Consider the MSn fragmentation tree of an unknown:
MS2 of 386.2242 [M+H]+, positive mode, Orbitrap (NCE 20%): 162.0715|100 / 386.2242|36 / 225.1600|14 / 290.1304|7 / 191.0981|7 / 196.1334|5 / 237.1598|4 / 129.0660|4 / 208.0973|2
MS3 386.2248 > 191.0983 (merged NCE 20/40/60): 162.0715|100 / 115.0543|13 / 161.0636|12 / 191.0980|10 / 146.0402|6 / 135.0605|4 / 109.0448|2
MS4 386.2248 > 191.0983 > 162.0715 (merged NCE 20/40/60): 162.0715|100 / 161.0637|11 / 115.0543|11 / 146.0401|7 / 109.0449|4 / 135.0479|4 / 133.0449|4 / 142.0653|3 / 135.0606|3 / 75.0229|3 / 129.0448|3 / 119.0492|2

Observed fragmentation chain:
C22H29FN3O2+ -(C11H17NO2)-> C11H12FN2+ -(CH3N)-> C10H9FN+
MolecularFormula:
C22H28FN3O2
Inferred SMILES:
O=C(NC1CCCCCC1)C1CC(=O)N(CCc2c[nH]c3ccc(F)cc23)C1
